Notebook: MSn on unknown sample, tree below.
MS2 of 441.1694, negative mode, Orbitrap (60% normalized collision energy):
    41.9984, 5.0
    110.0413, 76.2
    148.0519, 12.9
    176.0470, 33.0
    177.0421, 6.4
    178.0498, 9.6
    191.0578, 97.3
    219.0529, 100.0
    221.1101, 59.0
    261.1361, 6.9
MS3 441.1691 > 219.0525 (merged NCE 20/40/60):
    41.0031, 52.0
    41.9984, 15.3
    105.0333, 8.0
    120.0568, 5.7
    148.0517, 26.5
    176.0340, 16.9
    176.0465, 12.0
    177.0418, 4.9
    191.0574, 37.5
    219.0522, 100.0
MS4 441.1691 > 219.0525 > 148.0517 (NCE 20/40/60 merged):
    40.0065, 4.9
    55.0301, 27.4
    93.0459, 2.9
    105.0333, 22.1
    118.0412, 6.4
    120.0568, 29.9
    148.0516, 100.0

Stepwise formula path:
C21H22FN6O4- -(C12H15FN2O)-> C9H7N4O3-
Adduct	[M-H]-
Formula	C21H23FN6O4
Smiles	Cn1c(=O)[nH]c(=O)c2[nH]c(CCC(=O)N3CCC(C(=O)Nc4cccc(F)c4)CC3)nc21
